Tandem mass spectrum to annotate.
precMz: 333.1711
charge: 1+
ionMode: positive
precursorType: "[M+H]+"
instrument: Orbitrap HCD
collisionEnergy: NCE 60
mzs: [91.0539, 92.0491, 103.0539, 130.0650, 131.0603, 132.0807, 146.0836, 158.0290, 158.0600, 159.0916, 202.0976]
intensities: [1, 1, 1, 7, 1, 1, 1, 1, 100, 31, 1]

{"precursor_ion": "C20H21N4O+", "formula": "C20H20N4O", "rdbe": "13", "smiles": "Cn1cc(C(=O)NCCc2nc3ccccc3n2C)c2ccccc21"}
